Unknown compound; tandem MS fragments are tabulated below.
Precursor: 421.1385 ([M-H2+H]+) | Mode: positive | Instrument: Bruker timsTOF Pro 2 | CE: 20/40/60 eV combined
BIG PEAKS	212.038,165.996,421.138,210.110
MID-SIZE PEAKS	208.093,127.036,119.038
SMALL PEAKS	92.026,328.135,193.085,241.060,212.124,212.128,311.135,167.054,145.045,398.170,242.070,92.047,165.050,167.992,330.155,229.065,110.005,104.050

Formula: C21H24F2N2O3S
Smiles: CCS(=O)(=O)Nc1ccccc1C(=O)N1CCC(Cc2ccc(F)c(F)c2)CC1
